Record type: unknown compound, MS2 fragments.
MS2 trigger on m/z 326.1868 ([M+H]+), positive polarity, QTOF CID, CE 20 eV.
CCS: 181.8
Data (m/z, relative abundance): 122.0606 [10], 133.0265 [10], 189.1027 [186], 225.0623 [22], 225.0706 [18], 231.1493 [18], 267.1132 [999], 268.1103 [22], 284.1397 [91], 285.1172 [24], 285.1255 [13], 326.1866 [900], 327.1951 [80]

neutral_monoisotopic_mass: 325.1790. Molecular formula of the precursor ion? C19H24N3O2+. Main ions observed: 284.1397 C16H18N3O2+; 267.1132 C16H15N2O2+; 189.1027 C11H13N2O+. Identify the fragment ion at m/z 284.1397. C16H18N3O2+. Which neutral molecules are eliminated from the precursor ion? C3H6 (propene) to 284.1397. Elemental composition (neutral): C19H23N3O2. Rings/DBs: 10. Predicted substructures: amide, benzene ring, pyridine. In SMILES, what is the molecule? CCCNC(=O)c1cccc(C(=O)N(c2cccnc2)C(C)C)c1. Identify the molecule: N1-(propan-2-yl)-N3-propyl-N1-(pyridin-3-yl)benzene-1,3-dicarboxamide.
